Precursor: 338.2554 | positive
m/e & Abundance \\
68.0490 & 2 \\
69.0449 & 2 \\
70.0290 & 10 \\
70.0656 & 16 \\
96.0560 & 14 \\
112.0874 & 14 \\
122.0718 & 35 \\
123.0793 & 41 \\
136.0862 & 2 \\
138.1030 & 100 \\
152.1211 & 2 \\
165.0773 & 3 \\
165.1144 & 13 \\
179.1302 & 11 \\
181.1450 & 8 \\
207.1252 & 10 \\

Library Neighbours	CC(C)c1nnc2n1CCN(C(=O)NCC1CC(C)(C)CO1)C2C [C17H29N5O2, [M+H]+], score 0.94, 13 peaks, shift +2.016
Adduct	[M+H]+
Formula	C17H31N5O2
Name	N-(2-ethyl-2-methoxybutyl)-8-methyl-3-(propan-2-yl)-5H,6H,7H,8H-[1,2,4]triazolo[4,3-a]pyrazine-7-carboxamide
Smiles	CCC(CC)(CNC(=O)N1CCn2c(C(C)C)nnc2C1C)OC
Instrument	Bruker timsTOF Pro 2
Collision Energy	60 eV
Ccs	185.6
